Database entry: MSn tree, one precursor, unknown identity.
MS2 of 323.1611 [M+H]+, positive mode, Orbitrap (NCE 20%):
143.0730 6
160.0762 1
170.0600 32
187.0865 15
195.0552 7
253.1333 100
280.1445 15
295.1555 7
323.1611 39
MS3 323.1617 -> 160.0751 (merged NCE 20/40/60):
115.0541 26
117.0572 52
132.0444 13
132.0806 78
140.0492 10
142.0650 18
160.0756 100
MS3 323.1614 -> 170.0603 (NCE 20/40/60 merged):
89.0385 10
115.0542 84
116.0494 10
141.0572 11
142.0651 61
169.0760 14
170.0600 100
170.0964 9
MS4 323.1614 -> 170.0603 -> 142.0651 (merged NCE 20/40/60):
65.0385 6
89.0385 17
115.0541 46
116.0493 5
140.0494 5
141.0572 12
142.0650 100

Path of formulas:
C17H19N6O+ -(C6H11N5)-> C11H8NO+ -(CO)-> C10H8N+
1. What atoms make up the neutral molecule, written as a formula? C17H18N6O
2. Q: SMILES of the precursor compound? Cc1ccnc2ccc(C(=O)NC3(c4nn[nH]n4)CCCC3)cc12
